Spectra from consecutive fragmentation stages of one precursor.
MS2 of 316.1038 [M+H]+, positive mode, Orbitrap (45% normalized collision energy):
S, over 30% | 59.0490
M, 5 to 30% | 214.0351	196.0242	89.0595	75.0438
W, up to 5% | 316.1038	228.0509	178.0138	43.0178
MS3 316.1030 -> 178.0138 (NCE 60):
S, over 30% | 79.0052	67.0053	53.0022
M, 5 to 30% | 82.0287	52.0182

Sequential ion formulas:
C13H18NO8+ -(C5H14O4)-> C8H4NO4+
- Suggest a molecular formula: C13H17NO8
- Molecular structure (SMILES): C(C(OC)OC)n1cc(C(=O)O)c(=O)c(OC)c1C(=O)OC
